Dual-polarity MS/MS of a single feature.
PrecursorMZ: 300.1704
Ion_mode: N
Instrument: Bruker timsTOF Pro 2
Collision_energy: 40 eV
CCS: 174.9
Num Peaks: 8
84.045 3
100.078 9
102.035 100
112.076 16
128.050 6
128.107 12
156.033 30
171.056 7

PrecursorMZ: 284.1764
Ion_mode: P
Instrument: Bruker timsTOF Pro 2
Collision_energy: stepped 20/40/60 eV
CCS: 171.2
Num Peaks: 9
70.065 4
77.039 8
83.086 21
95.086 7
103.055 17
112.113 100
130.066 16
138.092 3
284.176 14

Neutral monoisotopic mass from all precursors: 301.1777 from 300.1704 as [M-H]-, 301.1797 from 284.1764 as [M+H-H2O]+.
- Write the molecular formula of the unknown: C17H23N3O2
- Annotate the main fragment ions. from the [M-H]- precursor, 156.033 C9H4N2O-, 128.107 C7H14NO-, 112.076 C6H10NO-, 102.035 C7H4N-, 100.078 C5H10NO-
- SMILES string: CC(NC(=O)N1CCCC(C)(O)CC1)c1cccc(C#N)c1
